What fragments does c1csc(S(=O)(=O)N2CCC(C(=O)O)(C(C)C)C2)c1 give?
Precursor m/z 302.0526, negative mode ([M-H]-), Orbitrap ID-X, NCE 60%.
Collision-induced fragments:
63.962[5]
64.970[7]
77.965[11]
82.996[100]
146.958[66]
161.969[17]
258.064[2]
